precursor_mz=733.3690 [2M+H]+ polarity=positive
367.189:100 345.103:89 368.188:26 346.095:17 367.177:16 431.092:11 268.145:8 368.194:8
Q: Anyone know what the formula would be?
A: C19H22N6O2
Q: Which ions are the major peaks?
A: 367.189 C19H23N6O2+; 268.145 C16H18N3O+
Q: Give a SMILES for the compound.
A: Cn1c(C2C(C3CC3)CCN2c2nc3c(cc2C#N)CCOC3)n[nH]c1=O
Q: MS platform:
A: Bruker timsTOF Pro 2
Q: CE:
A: 40 eV
Q: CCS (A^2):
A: 246.8
